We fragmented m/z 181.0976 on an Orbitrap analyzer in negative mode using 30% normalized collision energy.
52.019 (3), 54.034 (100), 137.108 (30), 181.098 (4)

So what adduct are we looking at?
[M-H]-
Possible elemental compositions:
C4H15ClN6 (+1.1 ppm), C9H14N2O2 (-3.6 ppm)
Predicted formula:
C9H14N2O2
Name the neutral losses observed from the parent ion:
CO2 (carbon dioxide) to 137.108
Structural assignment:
Cn1nc(C(C)(C)C)cc1C(=O)O
